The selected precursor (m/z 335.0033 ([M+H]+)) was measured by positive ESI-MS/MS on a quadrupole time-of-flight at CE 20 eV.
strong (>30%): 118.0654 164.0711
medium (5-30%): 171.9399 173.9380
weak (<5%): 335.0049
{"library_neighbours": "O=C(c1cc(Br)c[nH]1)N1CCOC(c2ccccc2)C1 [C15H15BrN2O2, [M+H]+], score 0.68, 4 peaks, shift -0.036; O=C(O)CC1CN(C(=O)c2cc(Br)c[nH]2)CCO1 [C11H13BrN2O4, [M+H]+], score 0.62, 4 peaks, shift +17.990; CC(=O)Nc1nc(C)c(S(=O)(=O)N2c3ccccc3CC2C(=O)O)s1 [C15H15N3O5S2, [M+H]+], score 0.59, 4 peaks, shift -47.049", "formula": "C14H11BrN2O3", "smiles": "O=C(O)C1CN(C(=O)c2cc(Br)c[nH]2)c2ccccc21"}
